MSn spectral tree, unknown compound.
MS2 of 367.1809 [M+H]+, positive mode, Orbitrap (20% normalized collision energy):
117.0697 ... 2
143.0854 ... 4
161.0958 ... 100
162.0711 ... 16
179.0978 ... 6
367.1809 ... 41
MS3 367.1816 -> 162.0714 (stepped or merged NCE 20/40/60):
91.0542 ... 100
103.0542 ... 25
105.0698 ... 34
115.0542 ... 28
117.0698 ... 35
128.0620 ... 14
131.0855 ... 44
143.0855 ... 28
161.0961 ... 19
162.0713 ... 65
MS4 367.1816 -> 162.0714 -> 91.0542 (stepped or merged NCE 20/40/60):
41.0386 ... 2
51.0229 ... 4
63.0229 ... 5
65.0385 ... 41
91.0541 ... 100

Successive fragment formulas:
C22H24FN2O2+ -(C12H15NO2)-> C10H9FN+ -(C3H2FN)-> C7H7+
Which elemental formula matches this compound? C22H23FN2O2
In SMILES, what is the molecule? c1ccccc1C1(C(=O)NCCc2c[nH]c3ccc(F)cc23)CCOCC1
